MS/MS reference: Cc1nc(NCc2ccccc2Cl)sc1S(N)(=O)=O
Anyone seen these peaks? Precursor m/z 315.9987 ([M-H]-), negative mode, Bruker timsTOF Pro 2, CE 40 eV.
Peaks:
strong: 79.9802 [H2NO2S-] | medium: 77.9649 [NO2S-], 112.0095 [C4H4N2S-] | weak: 61.9703 [NOS-], 63.9615 [O2S-]
CCS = 182.8
